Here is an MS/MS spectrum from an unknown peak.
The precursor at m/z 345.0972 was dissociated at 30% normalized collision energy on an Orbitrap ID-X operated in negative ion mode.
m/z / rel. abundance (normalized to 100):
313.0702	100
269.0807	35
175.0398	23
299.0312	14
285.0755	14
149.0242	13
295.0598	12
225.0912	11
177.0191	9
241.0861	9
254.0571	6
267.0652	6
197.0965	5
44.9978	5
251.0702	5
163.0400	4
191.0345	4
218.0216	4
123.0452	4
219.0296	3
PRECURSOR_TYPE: [M-H]-
Molecular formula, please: C18H18O7
What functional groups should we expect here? lactone; phenol; methoxy; benzene ring
Canonical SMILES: COCc1c(O)cc(C)cc1Oc1c(C)c2c(c(O)c1O)C(=O)OC2
